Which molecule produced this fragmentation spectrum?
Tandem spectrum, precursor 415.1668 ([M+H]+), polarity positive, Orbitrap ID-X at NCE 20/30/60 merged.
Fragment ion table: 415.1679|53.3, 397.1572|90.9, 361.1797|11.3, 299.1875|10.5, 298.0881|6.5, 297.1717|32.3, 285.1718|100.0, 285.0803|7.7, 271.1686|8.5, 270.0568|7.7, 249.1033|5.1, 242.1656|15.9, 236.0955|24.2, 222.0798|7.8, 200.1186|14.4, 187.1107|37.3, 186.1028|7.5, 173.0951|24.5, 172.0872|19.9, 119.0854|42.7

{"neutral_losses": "H2O (water) to 397.1572", "formula": "C19H28Cl2N4O2", "smiles": "Cn1c(CCCCCCC(=O)NO)nc2cc(N(CCCl)CCCl)ccc21", "name": "Tinostamustine"}
